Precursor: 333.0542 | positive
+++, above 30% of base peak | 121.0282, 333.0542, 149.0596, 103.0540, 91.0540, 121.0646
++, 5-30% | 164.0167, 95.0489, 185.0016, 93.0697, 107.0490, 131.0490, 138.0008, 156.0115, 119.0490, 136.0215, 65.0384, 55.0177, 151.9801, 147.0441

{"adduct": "[M+H]+", "formula": "C15H12N2O5S", "fragments": "185.0016 C6H5N2O3S+; 149.0596 C9H9O2+; 121.0646 C8H9O+; 121.0282 C7H5O2+; 103.0540 C8H7+; 95.0489 C6H7O+; 93.0697 C7H9+; 91.0540 C7H7+", "smiles": "O=c1c2sccc2n(CC2COc3ccccc3O2)c(=O)n1O", "instrument": "Orbitrap ID-X", "collision_energy": "stepped or merged NCE 20/30/60"}
